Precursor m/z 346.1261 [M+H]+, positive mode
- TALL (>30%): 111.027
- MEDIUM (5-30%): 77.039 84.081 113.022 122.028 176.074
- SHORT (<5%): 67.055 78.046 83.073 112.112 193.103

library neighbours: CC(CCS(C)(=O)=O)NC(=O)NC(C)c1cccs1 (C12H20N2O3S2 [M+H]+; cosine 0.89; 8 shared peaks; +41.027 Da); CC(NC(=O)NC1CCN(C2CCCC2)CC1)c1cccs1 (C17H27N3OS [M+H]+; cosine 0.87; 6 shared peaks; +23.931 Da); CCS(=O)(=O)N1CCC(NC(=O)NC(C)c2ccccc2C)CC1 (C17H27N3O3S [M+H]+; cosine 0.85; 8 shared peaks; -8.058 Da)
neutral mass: 345.1181
formula: C14H23N3O3S2
smiles: CCS(=O)(=O)N1CCC(NC(=O)NC(C)c2cccs2)CC1
name: 1-[1-(ethanesulfonyl)piperidin-4-yl]-3-[(1R)-1-(thiophen-2-yl)ethyl]urea
instrument: Bruker timsTOF Pro 2
collision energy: 40 eV
ccs: 174.0
